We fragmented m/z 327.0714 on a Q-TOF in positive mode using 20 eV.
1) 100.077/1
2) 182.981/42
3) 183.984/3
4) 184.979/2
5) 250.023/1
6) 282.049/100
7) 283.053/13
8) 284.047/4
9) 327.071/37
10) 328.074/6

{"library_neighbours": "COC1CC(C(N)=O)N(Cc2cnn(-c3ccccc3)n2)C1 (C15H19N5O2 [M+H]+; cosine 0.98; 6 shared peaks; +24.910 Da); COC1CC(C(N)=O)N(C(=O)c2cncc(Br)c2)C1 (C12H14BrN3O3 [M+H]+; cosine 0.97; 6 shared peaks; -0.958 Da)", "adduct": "[M+H]+", "formula": "C14H19BrN2O2", "fragments": "282.049 C13H17BrNO+; 182.981 C8H8Br+", "smiles": "COC1CC(C(N)=O)N(Cc2ccc(C)cc2Br)C1"}
